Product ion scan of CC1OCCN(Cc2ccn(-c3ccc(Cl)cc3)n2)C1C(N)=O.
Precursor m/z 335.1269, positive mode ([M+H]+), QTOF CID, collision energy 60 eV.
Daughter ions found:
mz,intensity
74.016,3
75.024,9
84.045,3
101.040,6
102.047,9
111.001,71
116.050,5
123.000,6
124.007,3
128.050,29
129.058,71
138.011,24
139.006,4
150.011,49
151.019,62
155.061,66
156.069,80
162.011,6
164.027,33
191.038,100
